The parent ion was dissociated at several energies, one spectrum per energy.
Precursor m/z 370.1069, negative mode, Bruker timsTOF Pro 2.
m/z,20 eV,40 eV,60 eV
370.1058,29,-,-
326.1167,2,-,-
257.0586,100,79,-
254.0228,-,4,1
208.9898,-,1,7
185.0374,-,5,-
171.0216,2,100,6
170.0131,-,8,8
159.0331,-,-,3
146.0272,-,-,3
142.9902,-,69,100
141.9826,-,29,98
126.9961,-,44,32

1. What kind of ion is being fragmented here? [M-H]-
2. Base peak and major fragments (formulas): 171.0216 C8H8ClO2-
3. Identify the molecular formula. C17H22ClNO6
4. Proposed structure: C1COCC(C(=O)O)N1C(=O)c1cc(Cl)c(OCCC)c(OCC)c1
5. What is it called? 4-(3-chloro-5-ethoxy-4-propoxybenzoyl)morpholine-3-carboxylic acid
